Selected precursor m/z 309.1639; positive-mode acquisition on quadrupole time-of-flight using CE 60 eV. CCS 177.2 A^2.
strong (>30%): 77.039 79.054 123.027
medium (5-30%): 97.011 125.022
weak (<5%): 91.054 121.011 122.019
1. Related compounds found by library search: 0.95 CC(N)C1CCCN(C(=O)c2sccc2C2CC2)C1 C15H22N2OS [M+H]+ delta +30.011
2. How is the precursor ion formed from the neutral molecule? [M+H]+
3. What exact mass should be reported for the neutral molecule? 308.1558
4. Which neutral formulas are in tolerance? C13H25FN2O3S (-1.2 ppm), C16H24N2O2S (+2.5 ppm), C13H20N6O3 (-9.9 ppm); 27 CHNOPSFCl formulas within 10 ppm
5. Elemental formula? C16H24N2O2S
6. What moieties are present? amide; alcohol; tertiary amine; piperazine; thiophene
7. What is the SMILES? CC(C)(O)CN1CCN(C(=O)c2sccc2C2CC2)CC1
